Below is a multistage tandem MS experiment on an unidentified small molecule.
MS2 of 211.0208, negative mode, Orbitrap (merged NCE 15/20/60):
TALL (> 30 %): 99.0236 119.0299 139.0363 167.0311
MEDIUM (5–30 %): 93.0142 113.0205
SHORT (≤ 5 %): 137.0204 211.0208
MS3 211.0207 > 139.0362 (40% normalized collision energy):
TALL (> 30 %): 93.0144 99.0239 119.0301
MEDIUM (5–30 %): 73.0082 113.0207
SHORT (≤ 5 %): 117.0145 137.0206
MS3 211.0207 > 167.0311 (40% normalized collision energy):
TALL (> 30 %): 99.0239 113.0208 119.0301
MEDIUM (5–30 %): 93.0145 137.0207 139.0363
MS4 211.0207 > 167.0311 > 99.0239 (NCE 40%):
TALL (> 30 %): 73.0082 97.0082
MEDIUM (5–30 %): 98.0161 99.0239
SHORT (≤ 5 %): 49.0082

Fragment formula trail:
C10H5F2O3- -(C2O3)-> C8H5F2-
C10H5F2O3- -(CO2)-> C9H5F2O-
1. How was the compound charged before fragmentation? [M-H]-
2. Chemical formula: C10H6F2O3
3. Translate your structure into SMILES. Cc1c(C(=O)O)oc2c(F)cc(F)cc12
4. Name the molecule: 5,7-difluoro-3-methyl-1-benzofuran-2-carboxylic acid
